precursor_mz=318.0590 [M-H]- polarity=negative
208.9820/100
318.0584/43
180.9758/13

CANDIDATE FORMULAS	C14H14ClN5S (+1.4 ppm), C7H16F2N5O3PS (-5.3 ppm), C9H16F2NO7P (+9.5 ppm); 72 CHNOPSFCl formulas within 10 ppm
FORMULA	C14H14ClN5S
SMILES	n1nc(-c2ccc(Cl)cc2)[nH]c1SCc1nccn1CC
INSTRUMENT	Bruker timsTOF Pro 2
COLLISION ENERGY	20 eV
CCS	174.1
